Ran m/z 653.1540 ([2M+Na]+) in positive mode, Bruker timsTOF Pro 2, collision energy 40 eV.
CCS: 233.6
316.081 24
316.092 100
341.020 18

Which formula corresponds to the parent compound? C13H12F3N3O3.
